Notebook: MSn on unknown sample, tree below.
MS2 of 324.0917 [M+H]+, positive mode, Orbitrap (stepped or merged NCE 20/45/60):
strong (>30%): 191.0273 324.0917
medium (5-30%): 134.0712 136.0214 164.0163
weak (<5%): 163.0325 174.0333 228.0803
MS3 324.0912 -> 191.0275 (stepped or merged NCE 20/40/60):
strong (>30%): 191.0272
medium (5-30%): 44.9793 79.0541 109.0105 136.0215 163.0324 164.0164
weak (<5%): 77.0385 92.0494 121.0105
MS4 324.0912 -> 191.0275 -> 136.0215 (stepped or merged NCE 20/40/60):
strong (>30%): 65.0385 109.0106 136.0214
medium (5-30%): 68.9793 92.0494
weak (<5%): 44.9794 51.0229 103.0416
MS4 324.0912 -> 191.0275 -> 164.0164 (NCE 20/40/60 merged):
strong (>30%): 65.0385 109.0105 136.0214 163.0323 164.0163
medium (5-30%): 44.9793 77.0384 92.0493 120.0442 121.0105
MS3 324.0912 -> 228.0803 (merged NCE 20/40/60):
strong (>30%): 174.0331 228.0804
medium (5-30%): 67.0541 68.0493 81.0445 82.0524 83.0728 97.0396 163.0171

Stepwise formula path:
C16H14N5OS+ -(C7H7N3)-> C9H7N2OS+ -(C2HNO)-> C7H6NS+
C16H14N5OS+ -(C7H7N3)-> C9H7N2OS+ -(CHN)-> C8H6NOS+
formula	C16H13N5OS
smiles	O=C(Nc1nc2c(C)cccc2s1)c1ccc2nc(C)cn2n1
